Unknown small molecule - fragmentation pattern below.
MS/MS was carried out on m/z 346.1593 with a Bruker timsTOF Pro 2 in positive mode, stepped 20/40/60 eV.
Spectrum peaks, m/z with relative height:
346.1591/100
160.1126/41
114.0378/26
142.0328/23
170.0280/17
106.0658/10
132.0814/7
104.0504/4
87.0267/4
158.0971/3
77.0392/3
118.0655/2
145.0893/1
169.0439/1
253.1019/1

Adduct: [M+H]+
Neutral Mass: 345.1511
Precursor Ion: C18H24N3O2S+
Fragments: 160.1126 C11H14N+, 142.0328 C6H8NOS+, 114.0378 C5H8NS+
Diagnostic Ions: 77.0392 = phenyl
Formula: C18H23N3O2S
Rdbe: 9
Groups: amide, aniline nitrogen, benzene ring, piperidine, thiazole
Smiles: Cc1sc(=O)n(CC(=O)NC2CCN(c3ccccc3)CC2)c1C
Name: 2-(4,5-dimethyl-2-oxo-2,3-dihydro-1,3-thiazol-3-yl)-N-(1-phenylpiperidin-4-yl)acetamide
